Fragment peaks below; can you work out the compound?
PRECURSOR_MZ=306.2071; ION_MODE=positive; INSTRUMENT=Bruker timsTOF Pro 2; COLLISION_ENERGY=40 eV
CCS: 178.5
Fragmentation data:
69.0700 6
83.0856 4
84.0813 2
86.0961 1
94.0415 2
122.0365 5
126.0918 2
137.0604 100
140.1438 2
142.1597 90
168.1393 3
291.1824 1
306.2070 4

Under [M+H]+, neutral M equals 306.2071 - 1.0073 = 305.1998 Da.
Note: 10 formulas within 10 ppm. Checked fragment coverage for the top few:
C11H27N7OS +0.1 ppm, 97%
C18H27NO3 +2.4 ppm, 100%
C13H28ClN5O +5.2 ppm, 100%
C12H28N5O2P +5.8 ppm, 54%
Candidate C18H27NO3 preferred (+2.4 ppm, RDBE 6); candidates such as C13H28ClN5O achieve the same coverage only with more heteroatom kinds.
Subformula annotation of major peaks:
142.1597 C9H20N+, loss of C9H8O3
137.0604 C8H9O2+, loss of C10H19NO
122.0365 C7H6O2+, loss of C11H22NO
83.0856 C6H11+, loss of C12H17NO3
69.0700 C5H9+, loss of C13H19NO3
Final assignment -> 1-(3-tert-butylpiperidin-1-yl)-2-(3-hydroxy-4-methoxyphenyl)ethan-1-one, C18H27NO3, COc1ccc(CC(=O)N2CCCC(C(C)(C)C)C2)cc1O
Mirror-image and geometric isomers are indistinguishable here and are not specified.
